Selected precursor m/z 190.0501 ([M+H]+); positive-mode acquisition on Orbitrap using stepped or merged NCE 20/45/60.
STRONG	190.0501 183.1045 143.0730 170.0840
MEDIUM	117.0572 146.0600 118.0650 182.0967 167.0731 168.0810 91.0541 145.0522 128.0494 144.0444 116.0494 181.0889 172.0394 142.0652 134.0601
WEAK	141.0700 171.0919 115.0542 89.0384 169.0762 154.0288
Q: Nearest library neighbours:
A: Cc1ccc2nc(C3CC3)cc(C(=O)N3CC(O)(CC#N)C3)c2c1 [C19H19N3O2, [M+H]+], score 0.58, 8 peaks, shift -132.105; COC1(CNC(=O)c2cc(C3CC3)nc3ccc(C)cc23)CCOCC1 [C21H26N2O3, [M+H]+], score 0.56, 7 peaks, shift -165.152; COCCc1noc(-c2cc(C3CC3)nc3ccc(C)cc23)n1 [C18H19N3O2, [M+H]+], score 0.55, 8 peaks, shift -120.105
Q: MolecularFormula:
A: C10H7NO3
Q: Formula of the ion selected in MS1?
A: C10H8NO3+
Q: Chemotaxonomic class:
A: Quinolines and derivatives / Quinoline carboxylic acids
Q: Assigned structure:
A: c1ccc2c(C(=O)O)ccc(O)c2n1
